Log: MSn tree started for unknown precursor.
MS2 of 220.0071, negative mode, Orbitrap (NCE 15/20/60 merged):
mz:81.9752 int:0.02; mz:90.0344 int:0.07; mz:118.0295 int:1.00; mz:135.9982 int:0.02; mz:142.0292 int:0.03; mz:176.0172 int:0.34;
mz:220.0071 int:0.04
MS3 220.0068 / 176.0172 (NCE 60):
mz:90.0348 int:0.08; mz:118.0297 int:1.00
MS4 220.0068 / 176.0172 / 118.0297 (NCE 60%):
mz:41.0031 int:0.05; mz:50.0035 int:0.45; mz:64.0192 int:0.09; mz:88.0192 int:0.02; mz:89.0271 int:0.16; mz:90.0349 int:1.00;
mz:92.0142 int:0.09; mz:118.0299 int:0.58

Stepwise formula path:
C10H6NO3S-, minus CO2 gives C9H6NOS-, minus C2H2S gives C7H4NO-
- Determine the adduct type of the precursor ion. [M-H]-
- Molecular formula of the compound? C10H7NO3S
- In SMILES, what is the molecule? O=C(O)c1csc(-c2ccc(O)cc2)n1
